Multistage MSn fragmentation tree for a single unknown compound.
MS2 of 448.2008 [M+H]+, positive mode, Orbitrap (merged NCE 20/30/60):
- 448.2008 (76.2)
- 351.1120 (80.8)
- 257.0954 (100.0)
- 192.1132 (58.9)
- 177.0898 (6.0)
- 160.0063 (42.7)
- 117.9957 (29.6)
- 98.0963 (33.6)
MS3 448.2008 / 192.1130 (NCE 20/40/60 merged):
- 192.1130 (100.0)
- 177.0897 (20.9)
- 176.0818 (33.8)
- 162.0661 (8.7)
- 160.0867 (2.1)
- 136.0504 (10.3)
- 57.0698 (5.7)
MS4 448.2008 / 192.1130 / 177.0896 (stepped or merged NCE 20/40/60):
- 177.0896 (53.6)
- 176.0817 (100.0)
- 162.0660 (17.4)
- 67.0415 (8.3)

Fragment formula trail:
C21H30N5O4S+, minus C11H16N2O3S gives C10H14N3O+, minus CH3 gives C9H11N3O+
FORMULA	C21H29N5O4S
SMILES	Cc1noc(C)c1S(=O)(=O)N1CCC(COc2ccc3nc(C(C)(C)C)cn3n2)CC1
